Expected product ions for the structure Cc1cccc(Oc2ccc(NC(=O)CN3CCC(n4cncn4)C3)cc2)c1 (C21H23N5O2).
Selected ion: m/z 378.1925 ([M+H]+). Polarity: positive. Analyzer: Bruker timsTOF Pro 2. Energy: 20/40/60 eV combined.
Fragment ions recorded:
80.0500 (3, C5H6N+), 82.0656 (100, C5H8N+), 130.0653 (3), 151.0981 (56, C7H11N4+), 212.1074 (2, C14H14NO+), 252.1395 (4), 309.1602 (23, C19H21N2O2+), 378.1931 (54, C21H24N5O2+)
CCS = 206.3
